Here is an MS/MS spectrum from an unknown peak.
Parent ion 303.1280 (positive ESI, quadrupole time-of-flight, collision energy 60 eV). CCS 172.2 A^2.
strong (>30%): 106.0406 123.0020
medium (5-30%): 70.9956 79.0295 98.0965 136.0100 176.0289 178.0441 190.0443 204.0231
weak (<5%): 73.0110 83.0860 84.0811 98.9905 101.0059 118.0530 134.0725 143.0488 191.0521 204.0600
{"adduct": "[M+H]+", "fragments": "176.0289 C8H6N3S+, 123.0020 C5H3N2S+, 79.0295 C4H3N2+", "formula": "C15H18N4OS", "groups": "amide, pyrrolidine, thiazole, pyrimidine", "smiles": "CCC1CCN(C(=O)c2sc(-c3ncccn3)nc2C)C1", "name": "2-[5-(3-ethylpyrrolidine-1-carbonyl)-4-methyl-1,3-thiazol-2-yl]pyrimidine"}
